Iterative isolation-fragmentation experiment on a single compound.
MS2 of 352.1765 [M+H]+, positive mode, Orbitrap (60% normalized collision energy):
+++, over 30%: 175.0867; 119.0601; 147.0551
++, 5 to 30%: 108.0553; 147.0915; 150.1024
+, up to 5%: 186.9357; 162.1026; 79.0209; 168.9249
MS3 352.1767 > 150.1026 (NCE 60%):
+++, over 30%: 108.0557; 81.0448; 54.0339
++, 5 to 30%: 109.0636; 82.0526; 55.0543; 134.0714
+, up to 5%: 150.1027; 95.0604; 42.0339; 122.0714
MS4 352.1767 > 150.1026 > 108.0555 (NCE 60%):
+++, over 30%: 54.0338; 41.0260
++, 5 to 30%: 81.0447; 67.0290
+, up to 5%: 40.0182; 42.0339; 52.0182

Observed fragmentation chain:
C19H22N5O2+ -(C11H10N2O2)-> C8H12N3+ -(C3H6)-> C5H6N3+
Formula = C19H21N5O2
Smiles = CCn1c(=O)n(CC(=O)Nc2cnc(CC3CC3)nc2)c2ccccc21
